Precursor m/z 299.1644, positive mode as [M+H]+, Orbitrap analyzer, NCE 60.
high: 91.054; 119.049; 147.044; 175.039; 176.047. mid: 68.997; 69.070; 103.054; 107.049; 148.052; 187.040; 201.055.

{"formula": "C19H22O3", "fragments": "176.047 C10H8O3+; 175.039 C10H7O3+; 147.044 C9H7O2+; 119.049 C8H7O+; 91.054 C7H7+", "rdbe": "9", "class": "Terpene lactones", "smiles": "CC(C)=CCCC(C)=CCc1cc2ccc(=O)oc2cc1O", "name": "Ostruthin", "reported_from": "Peucedanum ostruthium, Philotheca tomentella, Pamburus missionis, Luvunga scandens and others"}
